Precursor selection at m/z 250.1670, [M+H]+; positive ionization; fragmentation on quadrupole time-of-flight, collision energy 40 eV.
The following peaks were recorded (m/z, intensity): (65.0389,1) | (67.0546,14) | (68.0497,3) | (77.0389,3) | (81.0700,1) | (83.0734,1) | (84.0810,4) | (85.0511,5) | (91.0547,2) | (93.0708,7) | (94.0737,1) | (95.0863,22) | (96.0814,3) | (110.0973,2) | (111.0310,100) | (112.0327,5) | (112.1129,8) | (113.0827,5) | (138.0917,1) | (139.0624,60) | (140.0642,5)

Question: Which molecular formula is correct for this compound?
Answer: C12H19N5O
Question: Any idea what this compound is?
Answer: N-(1-ethyl-1H-1,2,3-triazol-4-yl)-5-azaspiro[2.5]octane-5-carboxamide
Question: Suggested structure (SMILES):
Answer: CCn1cc(NC(=O)N2CCCC3(CC3)C2)nn1
